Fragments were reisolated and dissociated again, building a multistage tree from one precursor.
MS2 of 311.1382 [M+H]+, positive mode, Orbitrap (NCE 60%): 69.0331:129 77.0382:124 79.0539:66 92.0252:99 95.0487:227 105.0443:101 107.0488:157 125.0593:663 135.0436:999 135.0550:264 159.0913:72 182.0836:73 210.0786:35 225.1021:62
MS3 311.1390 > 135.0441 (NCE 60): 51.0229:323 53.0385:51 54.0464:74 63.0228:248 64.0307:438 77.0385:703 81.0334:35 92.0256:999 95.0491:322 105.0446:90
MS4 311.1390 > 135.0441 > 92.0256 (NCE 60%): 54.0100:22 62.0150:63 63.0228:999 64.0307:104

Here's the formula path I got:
C18H19N2O3+ -(C10H12N2O)-> C8H7O2+ -(C2H3O)-> C6H4O+
Formula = C18H18N2O3
Smiles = c12ccccc1N(C(=O)c1cccc(OC)c1)C(C)CC(=O)N2
